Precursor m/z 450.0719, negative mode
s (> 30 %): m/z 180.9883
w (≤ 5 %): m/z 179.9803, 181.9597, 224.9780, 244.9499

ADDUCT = [M-H]-
FORMULA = C20H22ClN3O3S2
FRAGMENTS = 180.9883 C9H6ClS-
SMILES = COc1ccc(NS(=O)(=O)c2sc3ccc(Cl)cc3c2C)cc1N1CCNCC1
INSTRUMENT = Orbitrap ID-X
COLLISION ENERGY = 60% (normalized)
